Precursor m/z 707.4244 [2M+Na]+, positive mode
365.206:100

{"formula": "C18H26N6O", "fragments": "365.206 C18H26N6NaO+", "instrument": "Bruker timsTOF Pro 2", "collision_energy": "20 eV", "ccs": "264.9"}
